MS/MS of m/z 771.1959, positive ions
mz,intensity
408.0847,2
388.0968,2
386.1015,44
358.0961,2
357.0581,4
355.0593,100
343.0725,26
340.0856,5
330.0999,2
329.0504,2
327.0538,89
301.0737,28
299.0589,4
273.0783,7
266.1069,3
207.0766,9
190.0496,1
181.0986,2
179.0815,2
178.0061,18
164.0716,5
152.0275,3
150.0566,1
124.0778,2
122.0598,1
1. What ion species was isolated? [2M+H]+
2. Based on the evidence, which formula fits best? C18H16ClN5O3
3. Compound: 1-(2-chlorophenyl)-N-[2-methoxy-5-(methylcarbamoyl)phenyl]-1H-1,2,3-triazole-4-carboxamide
4. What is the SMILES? CNC(=O)c1ccc(OC)c(NC(=O)c2cn(-c3ccccc3Cl)nn2)c1
5. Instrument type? Bruker timsTOF Pro 2
6. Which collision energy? 40 eV
7. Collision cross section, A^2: 266.8
